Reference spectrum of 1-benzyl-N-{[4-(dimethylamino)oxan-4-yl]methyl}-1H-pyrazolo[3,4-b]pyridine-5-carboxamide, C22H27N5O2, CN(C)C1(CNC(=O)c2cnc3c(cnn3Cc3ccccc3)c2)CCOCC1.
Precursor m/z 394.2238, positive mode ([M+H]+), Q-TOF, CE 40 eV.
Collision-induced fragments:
- abundant [30-100%]: 236.082
- less abundant [5-30%]: 97.066 / 91.055
- low abundance [0-5%]: 349.167 / 96.081
